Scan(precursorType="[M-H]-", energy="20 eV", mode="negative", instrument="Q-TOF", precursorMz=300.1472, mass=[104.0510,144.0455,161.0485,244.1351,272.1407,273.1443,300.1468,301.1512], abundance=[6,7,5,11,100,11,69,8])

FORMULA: C15H19N5O2
NAME: 2-(cyclohexyloxy)-N-[3-(1H-1,2,3,4-tetrazol-5-yl)phenyl]acetamide
SMILES: O=C(COC1CCCCC1)Nc1cccc(-c2nnn[nH]2)c1
